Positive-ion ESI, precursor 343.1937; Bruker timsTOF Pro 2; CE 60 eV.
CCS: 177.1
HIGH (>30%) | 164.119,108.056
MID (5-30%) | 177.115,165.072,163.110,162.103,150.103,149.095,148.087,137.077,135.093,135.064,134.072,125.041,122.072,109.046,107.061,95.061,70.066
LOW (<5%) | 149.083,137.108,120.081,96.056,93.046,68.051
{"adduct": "[M+H]+", "formula": "C19H23FN4O", "smiles": "Fc1ccc2c(c1)C(NCc1cnc(N3CCCC3)nc1)CCCO2"}
